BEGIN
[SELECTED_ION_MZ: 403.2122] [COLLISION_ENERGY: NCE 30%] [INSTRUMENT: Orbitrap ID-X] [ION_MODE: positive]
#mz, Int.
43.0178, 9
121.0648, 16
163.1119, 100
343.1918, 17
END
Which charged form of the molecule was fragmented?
[M+H]+
neutral_monoisotopic_mass:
402.2042
What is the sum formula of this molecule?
C23H30O6
Annotated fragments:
343.1918 C21H27O4+; 163.1119 C11H15O+; 121.0648 C8H9O+
Classification:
Steroids and steroid derivatives / Pregnane steroids
Chemical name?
Cortisone acetate
Write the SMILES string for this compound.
CC(=O)OCC(=O)C1(O)CCC2C3CCC4=CC(=O)CCC4(C)C3C(=O)CC21C
